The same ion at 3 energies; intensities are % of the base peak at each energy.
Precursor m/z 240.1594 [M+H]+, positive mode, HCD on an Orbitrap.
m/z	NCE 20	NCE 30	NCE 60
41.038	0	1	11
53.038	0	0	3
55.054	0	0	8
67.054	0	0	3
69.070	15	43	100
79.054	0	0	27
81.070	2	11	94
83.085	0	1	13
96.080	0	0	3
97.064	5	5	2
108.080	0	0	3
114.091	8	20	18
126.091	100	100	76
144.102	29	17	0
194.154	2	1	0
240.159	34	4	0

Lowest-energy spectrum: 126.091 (C7H12NO+) on top. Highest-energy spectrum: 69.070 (C5H9+) on top.
1. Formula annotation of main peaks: 144.102 C7H14NO2+; 126.091 C7H12NO+; 114.091 C6H12NO+; 83.085 C6H11+; 81.070 C6H9+; 79.054 C6H7+; 69.070 C5H9+; 41.038 C3H5+
2. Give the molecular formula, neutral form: C13H21NO3
3. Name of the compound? 4-cyclopentaneamidocyclohexane-1-carboxylic acid
4. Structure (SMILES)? O=C(O)C1CCC(NC(=O)C2CCCC2)CC1
